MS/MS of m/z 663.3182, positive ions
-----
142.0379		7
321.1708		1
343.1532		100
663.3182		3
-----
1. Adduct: [2M+Na]+
2. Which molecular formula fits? C19H20N4O
3. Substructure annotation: amide; benzene ring; pyrrolidine; imidazole
4. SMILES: Cc1cc(C)cc(C2CCCN2C(=O)c2nccn3ccnc23)c1
5. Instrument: Bruker timsTOF Pro 2
6. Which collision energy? 20/40/60 eV combined
7. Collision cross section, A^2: 256.0
